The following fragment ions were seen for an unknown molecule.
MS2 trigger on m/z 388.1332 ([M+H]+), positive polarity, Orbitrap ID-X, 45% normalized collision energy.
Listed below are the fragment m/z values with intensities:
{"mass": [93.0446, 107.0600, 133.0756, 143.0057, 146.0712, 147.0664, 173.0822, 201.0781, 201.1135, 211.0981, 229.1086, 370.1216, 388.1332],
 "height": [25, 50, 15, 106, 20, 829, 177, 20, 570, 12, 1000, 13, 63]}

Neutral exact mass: 387.1262. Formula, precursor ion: C19H20ClFN5O+. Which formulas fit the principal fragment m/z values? 229.1086 C12H13N4O+, 201.1135 C11H13N4+, 173.0822 C9H9N4+, 147.0664 C7H7N4+, 143.0057 C7H5ClF+. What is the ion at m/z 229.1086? C12H13N4O+. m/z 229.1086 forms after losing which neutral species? C7H7ClFN. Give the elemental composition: C19H19ClFN5O. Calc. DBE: 12. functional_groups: amide, aniline nitrogen, benzene ring, pyridine, piperidine, aryl fluoride, aryl chloride. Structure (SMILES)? C1CN(c2nnc3ccccn23)CCC1C(=O)NCc1ccc(F)c(Cl)c1. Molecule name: N-[(3-CHLORO-4-FLUOROPHENYL)METHYL]-1-{[1,2,4]TRIAZOLO[4,3-A]PYRIDIN-3-YL}PIPERIDINE-4-CARBOXAMIDE.
